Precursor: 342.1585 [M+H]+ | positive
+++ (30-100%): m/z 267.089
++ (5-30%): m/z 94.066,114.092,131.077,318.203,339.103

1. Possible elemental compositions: C16H24ClN3O3 (+1.8 ppm), C12H25F2N5S2 (-2.1 ppm), C20H24NO2P (-9.5 ppm); 43 CHNOPSFCl formulas within 10 ppm
2. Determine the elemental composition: C16H24ClN3O3
3. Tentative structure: O=C(NCCCO)c1ccc(NCCN2CCOCC2)c(Cl)c1
4. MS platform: Bruker timsTOF Pro 2
5. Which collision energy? 40 eV
6. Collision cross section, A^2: 261.4
